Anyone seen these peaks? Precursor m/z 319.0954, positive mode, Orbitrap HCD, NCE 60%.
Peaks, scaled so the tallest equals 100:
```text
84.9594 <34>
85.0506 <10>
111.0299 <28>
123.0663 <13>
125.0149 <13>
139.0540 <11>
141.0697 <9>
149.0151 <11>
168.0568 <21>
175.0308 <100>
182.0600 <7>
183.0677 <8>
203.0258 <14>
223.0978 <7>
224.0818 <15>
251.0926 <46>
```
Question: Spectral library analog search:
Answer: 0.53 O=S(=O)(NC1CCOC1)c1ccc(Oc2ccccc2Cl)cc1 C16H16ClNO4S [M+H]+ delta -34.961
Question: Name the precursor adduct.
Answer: [M+H]+
Question: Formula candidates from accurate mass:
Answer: C15H15ClN4O2 (-0.7 ppm), C11H24FO3PS2 (-2.3 ppm), C12H21ClF2O3S (+4.2 ppm); 38 CHNOPSFCl formulas within 5 ppm
Question: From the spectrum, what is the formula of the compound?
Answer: C15H15ClN4O2
Question: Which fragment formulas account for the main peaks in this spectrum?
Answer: 251.0926 C14H11N4O+, 224.0818 C13H10N3O+, 203.0258 C12H8ClO+, 175.0308 C11H8Cl+, 125.0149 C7H6Cl+
Question: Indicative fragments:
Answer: 125.0149 = chlorobenzyl
Question: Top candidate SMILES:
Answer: CCC1=C(C(=O)OC)C(c2ccccc2Cl)N2NC=NC2=N1
